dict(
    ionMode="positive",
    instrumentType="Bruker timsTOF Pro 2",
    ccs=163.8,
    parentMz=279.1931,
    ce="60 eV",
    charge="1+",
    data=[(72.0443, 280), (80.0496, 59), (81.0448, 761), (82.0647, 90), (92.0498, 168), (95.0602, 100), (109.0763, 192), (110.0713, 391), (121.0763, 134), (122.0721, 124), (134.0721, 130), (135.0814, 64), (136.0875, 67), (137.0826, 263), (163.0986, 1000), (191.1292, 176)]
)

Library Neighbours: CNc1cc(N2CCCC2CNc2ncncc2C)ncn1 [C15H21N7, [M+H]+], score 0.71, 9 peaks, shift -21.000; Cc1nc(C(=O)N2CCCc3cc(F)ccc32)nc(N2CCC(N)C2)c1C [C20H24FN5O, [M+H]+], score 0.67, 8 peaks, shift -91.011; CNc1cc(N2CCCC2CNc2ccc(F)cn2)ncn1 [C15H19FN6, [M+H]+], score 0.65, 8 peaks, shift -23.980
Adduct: [M+H]+
Formula: C13H22N6O
Fragments: 163.0986 C8H11N4+, 110.0713 C5H8N3+, 81.0448 C4H5N2+
Smiles: Cc1nnc(N2CCCC(NC(=O)N(C)C)C2)nc1C
